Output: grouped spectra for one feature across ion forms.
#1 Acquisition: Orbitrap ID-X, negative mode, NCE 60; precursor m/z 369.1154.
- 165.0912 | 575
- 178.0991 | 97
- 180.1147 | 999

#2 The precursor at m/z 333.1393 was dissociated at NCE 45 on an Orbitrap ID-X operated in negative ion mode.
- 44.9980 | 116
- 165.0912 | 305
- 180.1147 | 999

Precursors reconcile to 334.1460 from 369.1154 as [M+Cl]-, 334.1466 from 333.1393 as [M-H]-.
- Molecular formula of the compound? C16H22N4O2S
- Which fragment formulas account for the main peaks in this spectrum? from the [M+Cl]- precursor, 180.1147 C9H14N3O-, 178.0991 C9H12N3O-
- 2D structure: CC(NC(=O)Nc1cc(C2CCCOC2)nn1C)c1cccs1
